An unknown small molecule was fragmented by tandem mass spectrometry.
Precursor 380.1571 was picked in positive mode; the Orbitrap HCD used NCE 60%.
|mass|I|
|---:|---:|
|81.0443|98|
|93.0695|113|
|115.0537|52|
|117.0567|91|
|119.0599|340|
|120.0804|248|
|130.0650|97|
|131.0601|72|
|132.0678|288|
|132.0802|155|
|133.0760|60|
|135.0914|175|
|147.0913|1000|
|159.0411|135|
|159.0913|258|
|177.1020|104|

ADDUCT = [M+H]+
FORMULA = C19H20F3N3O2
SMILES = O=C(Cc1ccc(C(F)(F)F)cc1)N1CCc2[nH]cnc2C12CCOCC2
